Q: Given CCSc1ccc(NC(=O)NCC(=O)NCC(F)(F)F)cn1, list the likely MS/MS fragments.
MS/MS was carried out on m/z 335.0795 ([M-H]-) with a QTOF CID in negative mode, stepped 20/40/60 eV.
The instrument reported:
> mz: 68.997, int: 10 (CF3-)
> mz: 103.995, int: 3 (C3F2NO-)
> mz: 115.031, int: 3 (C4H4FN2O-)
> mz: 124.010, int: 27 (C5H4N2S-)
> mz: 135.038, int: 13 (C4H5F2N2O-)
> mz: 153.049, int: 7 (C7H9N2S-)
> mz: 155.044, int: 75 (C4H6F3N2O-)
> mz: 161.017, int: 89 (C8H5N2S-)
> mz: 181.024, int: 100 (C5H4F3N2O2-)
